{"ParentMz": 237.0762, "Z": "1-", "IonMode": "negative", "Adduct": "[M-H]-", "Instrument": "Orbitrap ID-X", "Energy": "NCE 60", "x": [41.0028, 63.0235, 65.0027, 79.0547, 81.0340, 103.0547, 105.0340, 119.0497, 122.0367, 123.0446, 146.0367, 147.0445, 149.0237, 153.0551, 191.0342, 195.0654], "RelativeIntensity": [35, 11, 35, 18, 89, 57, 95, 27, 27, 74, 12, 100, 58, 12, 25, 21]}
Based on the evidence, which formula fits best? C12H14O5. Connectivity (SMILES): CCOC(=O)Cc1cc(O)cc(O)c1C(C)=O. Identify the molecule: Curvulin. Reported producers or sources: Pseudocochliobolus pallescens, Curvularia lunata.
